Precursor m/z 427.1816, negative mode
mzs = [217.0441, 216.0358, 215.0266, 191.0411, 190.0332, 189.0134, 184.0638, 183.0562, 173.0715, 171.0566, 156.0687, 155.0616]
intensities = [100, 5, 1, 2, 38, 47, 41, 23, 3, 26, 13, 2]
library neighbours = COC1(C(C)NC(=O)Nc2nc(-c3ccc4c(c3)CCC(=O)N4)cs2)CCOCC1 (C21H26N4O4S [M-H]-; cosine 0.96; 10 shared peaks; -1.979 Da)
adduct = [M-H]-
neutral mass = 428.1882
candidate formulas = C22H28N4O3S (+1.6 ppm), C10H28F3N8O5P (+3.8 ppm), C20H38Cl2O3S (-7.0 ppm); 144 CHNOPSFCl formulas within 10 ppm
formula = C22H28N4O3S
precursor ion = C22H27N4O3S-
fragments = 217.0441 C11H9N2OS-; 216.0358 C11H8N2OS-
smiles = s1cc(-c2ccc3c(c2)CCC(=O)N3)nc1NC(=O)NCC(C)(C)C1CCOCC1
instrument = Bruker timsTOF Pro 2
collision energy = 60 eV
ccs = 216.2
